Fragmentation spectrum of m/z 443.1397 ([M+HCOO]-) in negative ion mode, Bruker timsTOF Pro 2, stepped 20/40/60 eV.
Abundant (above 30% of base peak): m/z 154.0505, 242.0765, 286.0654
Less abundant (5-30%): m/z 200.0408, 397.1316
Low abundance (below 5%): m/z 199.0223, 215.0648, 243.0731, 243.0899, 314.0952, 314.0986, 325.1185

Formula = C20H22N4O3S
Groups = ester; amide; pyridine; thiophene; pyrazole
Smiles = C=CCNC(=O)C(C)OC(=O)c1cc(-c2cccs2)nc2c1cnn2C(C)C
